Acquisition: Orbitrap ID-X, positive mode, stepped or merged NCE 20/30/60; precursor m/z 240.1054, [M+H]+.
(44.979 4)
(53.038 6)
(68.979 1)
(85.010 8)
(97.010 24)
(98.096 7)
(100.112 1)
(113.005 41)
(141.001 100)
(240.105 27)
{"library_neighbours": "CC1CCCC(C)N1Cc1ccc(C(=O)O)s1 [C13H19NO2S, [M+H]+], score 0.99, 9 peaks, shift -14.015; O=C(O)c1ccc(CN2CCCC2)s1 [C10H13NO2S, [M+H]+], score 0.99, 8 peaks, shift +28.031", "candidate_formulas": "C12H17NO2S (+0.5 ppm), C10H11F2N5 (-0.5 ppm), C9H18FNO3S (-4.3 ppm); 4 CHNOPSFCl formulas within 5 ppm", "formula": "C12H17NO2S", "fragments": "141.001 C6H5O2S+; 113.005 C5H5OS+; 98.096 C6H12N+; 97.010 C5H5S+; 85.010 C4H5S+", "rdbe": "5", "smiles": "CC1CCCCN1Cc1ccc(C(=O)O)s1"}
